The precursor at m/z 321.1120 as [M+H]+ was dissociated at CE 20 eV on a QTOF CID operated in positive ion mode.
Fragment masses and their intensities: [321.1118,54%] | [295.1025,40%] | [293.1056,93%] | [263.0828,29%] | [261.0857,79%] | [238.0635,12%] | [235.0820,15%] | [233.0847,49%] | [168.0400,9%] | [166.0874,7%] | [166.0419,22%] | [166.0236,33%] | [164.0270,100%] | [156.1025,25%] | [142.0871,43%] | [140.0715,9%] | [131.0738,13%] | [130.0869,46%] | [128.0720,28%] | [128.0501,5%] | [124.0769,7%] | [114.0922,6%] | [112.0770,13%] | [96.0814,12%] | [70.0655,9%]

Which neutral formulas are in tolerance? C15H17ClN4O2 (+2.2 ppm), C10H22F2N2O3S2 (+2.3 ppm), C13H16N6O2S (-2.6 ppm), C11H21N4O3PS (-7.7 ppm); 70 CHNOPSFCl formulas within 10 ppm. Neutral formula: C15H17ClN4O2. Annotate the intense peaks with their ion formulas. 142.0871 C7H12NO2+, 140.0715 C7H10NO2+, 130.0869 C6H12NO2+, 128.0720 C6H10NO2+, 124.0769 C7H10NO+, 112.0770 C6H10NO+, 96.0814 C6H10N+, 70.0655 C4H8N+. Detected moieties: ester, methoxy, tertiary amine, benzene ring, pyrrolidine, aryl chloride. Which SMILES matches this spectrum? COC(=O)C1CCCN1Cc1cn(-c2ccc(Cl)cc2)nn1.
